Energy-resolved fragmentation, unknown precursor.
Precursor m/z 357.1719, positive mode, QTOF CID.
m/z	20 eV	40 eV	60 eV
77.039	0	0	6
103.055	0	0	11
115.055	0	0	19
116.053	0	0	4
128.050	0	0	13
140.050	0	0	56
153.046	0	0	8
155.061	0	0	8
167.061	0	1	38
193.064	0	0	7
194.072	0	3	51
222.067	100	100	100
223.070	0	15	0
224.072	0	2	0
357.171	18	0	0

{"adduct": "[M+H]+", "fragments": "222.067 C13H8N3O+, 194.072 C12H8N3+, 128.050 C9H6N+, 115.055 C9H7+, 103.055 C8H7+", "formula": "C22H20N4O", "smiles": "CN(CCc1ccccc1)C(=O)c1cnn2c(-c3ccccc3)ccnc12", "name": "N-methyl-7-phenyl-N-(2-phenylethyl)pyrazolo[1,5-a]pyrimidine-3-carboxamide"}
